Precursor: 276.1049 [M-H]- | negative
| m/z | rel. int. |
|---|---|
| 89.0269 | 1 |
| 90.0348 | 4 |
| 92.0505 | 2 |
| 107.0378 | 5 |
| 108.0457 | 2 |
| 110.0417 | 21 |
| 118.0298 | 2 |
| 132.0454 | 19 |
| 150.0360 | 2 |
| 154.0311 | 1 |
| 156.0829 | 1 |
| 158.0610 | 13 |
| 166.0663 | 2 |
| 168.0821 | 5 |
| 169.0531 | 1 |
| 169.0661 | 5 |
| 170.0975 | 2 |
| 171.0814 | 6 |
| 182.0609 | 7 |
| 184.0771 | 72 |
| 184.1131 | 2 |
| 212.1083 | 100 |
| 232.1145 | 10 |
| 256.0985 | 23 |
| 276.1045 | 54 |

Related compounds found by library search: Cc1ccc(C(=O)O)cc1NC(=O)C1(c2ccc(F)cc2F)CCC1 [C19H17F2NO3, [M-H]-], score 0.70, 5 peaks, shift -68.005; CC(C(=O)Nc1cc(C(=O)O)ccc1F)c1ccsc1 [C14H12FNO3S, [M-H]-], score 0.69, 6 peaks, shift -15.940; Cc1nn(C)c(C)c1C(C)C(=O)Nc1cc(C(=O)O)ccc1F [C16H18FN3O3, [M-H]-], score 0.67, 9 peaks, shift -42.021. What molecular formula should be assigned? C15H16FNO3. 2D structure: O=C(CC1=CCCCC1)Nc1cc(C(=O)O)ccc1F. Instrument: Bruker timsTOF Pro 2. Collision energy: 20/40/60 eV combined.
